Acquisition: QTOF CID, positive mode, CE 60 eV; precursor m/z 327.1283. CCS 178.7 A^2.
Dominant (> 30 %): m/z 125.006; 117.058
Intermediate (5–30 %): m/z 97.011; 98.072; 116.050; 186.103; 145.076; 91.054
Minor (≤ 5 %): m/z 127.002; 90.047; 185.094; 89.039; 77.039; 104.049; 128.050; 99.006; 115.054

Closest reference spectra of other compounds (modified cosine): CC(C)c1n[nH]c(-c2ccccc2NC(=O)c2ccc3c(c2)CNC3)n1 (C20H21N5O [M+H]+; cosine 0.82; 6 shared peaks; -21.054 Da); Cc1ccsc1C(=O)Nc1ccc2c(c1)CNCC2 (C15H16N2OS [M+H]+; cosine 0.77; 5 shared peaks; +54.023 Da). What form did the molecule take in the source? [M+H]+. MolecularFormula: C17H18N4OS. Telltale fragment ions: 91.054 = benzyl/tropylium; 77.039 = phenyl. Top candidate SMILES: c1cc(C)c(C(=O)NC(c2ccccc2)c2nnc(C)n2C)s1. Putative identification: N-[(4,5-dimethyl-4H-1,2,4-triazol-3-yl)(phenyl)methyl]-3-methylthiophene-2-carboxamide.
